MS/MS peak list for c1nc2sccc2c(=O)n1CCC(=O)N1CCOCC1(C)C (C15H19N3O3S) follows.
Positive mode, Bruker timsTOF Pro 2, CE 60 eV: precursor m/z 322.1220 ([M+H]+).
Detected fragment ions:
153.013 100 C6H5N2OS+
98.061 53 C5H8NO+
135.002 21 C6H3N2S+
70.029 14 C3H4NO+
126.001 12
110.005 4
116.107 2 C6H14NO+
